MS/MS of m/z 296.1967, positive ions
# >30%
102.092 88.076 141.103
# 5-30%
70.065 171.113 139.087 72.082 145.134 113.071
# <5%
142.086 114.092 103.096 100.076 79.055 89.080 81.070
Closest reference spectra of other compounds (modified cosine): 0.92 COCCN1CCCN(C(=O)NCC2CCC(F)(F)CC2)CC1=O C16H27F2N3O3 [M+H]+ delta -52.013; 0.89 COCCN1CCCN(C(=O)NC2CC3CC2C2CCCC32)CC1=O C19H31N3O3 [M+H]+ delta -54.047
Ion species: [M+H]+
Give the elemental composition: C15H25N3O3
Structure, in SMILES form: O=C1CN(C(=O)NC(C#C)C(C)C)CCCN1CCOC
MS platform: Bruker timsTOF Pro 2
Energy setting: 40 eV
CCS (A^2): 247.0
